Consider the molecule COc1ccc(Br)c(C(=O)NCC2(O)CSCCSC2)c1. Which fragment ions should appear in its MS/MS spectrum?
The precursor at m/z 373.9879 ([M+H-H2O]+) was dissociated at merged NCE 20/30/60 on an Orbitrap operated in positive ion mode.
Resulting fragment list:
S over 30%	145.0136 212.9543
M 5 to 30%	78.0457 85.0099 99.0257 116.9821 124.0510 169.9351 373.9886
W up to 5%	61.0101 111.0256
